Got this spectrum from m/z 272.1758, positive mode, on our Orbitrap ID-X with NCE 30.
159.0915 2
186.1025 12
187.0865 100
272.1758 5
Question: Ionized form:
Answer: [M+H]+
Question: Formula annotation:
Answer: C16H21N3O
Question: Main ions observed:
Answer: 187.0865 C11H11N2O+, 186.1025 C11H12N3+
Question: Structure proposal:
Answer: O=C(CCCc1nc2ccccc2[nH]1)NC1CCCC1
